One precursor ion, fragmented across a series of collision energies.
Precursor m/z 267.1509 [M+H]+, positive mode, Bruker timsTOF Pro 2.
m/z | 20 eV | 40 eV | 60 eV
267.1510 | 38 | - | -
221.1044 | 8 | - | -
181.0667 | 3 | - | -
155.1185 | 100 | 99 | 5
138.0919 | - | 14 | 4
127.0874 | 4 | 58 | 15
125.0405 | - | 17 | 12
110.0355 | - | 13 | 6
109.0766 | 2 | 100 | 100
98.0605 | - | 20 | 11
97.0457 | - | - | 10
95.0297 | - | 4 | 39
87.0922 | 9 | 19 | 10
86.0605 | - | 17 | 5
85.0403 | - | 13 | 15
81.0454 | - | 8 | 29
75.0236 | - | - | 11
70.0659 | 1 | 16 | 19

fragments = 155.1185 C8H15N2O+; 138.0919 C8H12NO+; 127.0874 C6H11N2O+; 125.0405 C7H6FO+; 110.0355 C6H6O2+; 98.0605 C5H8NO+; 97.0457 C6H6F+; 95.0297 C6H4F+
formula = C14H19FN2O2
smiles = NC1CCN(C(=O)CCCOc2ccc(F)cc2)C1
name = 1-(3-aminopyrrolidin-1-yl)-4-(4-fluorophenoxy)butan-1-one
